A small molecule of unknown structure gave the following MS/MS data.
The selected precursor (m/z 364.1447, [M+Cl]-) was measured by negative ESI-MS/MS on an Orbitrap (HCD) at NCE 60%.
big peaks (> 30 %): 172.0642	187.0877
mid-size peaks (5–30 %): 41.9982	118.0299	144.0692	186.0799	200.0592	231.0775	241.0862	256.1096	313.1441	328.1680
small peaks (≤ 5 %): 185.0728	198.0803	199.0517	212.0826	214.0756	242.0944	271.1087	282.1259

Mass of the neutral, [M+Cl]- basis: 364.1447 - 34.9694 = 329.1753 Da
Against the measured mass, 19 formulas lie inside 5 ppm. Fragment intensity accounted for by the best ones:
C11H23N9OS +2.0 ppm, 34%
C10H25ClFN7O2 +3.2 ppm, 38%
C16H20FN7 -3.4 ppm, 82%
C18H23N3O3 +4.1 ppm, 99%
Under C18H23N3O3, m/z 41.9982 reads as CNO-; under C16H20FN7 it has no valid formula.
best_formula=C18H23N3O3 ppm_error=+4.1 rdbe=9
Fragment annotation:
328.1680 C18H22N3O3-, loss of hydrogen chloride (ClH)
313.1441 C17H19N3O3-, loss of CH4Cl
271.1087 C15H15N2O3-, loss of C3H8ClN
256.1096 C14H14N3O2-, loss of C4H9ClO
187.0877 C11H11N2O-, loss of C7H12ClNO2
144.0692 C9H8N2-, loss of C9H15ClNO3
41.9982 CNO-, loss of C17H23ClN2O2; cyanate
Substructures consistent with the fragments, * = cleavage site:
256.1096 *CCN(*)C(=O)c1nc(-c2cccc(OC)c2)[nH]c1C
187.0877 *c1nc(-c2cccc(OC)c2)[nH]c1C
Compound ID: 4-[2-(3-methoxyphenyl)-5-methyl-1H-imidazole-4-carbonyl]-3,3-dimethylmorpholine; molecular formula C18H23N3O3; SMILES COc1cccc(-c2nc(C(=O)N3CCOCC3(C)C)c(C)[nH]2)c1
